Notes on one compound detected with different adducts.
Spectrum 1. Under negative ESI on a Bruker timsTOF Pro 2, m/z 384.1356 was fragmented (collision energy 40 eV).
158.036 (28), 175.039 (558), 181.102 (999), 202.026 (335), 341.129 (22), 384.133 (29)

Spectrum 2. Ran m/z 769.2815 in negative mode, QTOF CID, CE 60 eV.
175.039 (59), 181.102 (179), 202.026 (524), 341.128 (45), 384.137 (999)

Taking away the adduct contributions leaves 385.1429 from 384.1356 as [M-H]-; 385.1444 from 769.2815 as [2M-H]-.
- Give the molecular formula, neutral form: C23H19N3O3
- Assigned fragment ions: from the [M-H]- precursor, 202.026 C9H4N3O3-; 181.102 C14H13-
- Compound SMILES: CC(C(=O)Nc1cccc(-c2noc(=O)[nH]2)c1)(c1ccccc1)c1ccccc1
